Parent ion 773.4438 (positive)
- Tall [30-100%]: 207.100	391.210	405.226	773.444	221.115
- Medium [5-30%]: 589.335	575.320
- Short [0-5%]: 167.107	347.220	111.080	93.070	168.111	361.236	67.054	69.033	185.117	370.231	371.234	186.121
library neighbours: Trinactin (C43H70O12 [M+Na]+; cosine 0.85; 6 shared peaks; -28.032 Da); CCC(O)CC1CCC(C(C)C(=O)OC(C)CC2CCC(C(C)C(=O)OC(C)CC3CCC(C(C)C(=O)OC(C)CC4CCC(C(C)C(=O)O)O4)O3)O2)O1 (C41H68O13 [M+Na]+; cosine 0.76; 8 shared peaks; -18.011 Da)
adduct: [M+Na]+
formula: C41H66O12
class: Phenylpropanoids and polyketides / Macrolides and analogues
smiles: C1(C)C(=O)OC(C)CC2CCC(O2)C(C)C(=O)OC(C)CC2CCC(O2)C(C)C(=O)OC(CC)CC2CCC(O2)C(C)C(=O)OC(C)CC2CCC1O2
name: Monactin
instrument: Orbitrap ID-X
collision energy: NCE 20/45/60 merged
